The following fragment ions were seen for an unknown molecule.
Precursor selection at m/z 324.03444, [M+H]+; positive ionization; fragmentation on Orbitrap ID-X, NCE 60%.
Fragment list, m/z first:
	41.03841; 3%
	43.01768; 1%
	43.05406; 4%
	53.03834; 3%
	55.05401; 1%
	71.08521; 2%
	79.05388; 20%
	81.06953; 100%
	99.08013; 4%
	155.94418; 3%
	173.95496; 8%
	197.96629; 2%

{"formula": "C13H14BrN3O2", "smiles": "CC1(C)CCC(c2nc(-c3ccc(Br)cn3)no2)O1"}
